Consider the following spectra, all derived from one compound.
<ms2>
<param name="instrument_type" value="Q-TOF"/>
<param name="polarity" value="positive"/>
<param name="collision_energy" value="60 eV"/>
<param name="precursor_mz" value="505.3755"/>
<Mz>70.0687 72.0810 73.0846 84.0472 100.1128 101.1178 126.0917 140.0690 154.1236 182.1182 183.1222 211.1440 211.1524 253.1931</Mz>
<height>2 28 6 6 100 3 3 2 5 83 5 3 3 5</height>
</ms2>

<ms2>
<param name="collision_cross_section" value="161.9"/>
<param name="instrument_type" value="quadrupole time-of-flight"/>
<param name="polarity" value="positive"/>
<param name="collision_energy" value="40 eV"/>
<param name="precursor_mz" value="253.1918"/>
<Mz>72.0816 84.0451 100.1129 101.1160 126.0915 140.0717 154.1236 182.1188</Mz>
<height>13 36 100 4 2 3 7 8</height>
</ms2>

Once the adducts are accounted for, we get 252.1841 from 505.3755 as [2M+H]+, 252.1845 from 253.1918 as [M+H]+.
{"formula": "C14H24N2O2", "fragments": "from the [M+H]+ precursor, 182.1188 C10H16NO2+, 154.1236 C9H16NO+, 100.1129 C6H14N+, 84.0451 C4H6NO+, 72.0816 C4H10N+", "smiles": "CCCN(C(=O)C1CC(=O)N(C(C)C)C1)C1CC1"}
